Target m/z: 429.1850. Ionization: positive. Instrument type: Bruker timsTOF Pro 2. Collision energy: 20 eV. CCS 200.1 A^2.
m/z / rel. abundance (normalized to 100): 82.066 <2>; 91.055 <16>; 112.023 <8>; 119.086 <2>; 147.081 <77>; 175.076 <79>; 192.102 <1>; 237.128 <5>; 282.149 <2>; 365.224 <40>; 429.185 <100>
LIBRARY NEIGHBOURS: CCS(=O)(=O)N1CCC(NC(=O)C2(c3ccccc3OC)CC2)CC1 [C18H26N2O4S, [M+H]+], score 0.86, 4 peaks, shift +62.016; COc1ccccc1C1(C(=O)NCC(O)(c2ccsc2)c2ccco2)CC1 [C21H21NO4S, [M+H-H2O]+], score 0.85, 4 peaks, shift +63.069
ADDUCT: [M+H]+
FORMULA: C23H28N2O4S
FRAGMENTS: 175.076 C11H11O2+; 147.081 C10H11O+; 112.023 C5H6NS+; 91.055 C7H7+
SMILES: COc1ccccc1C1(C(=O)NC2CCN(S(=O)(=O)Cc3ccccc3)CC2)CC1
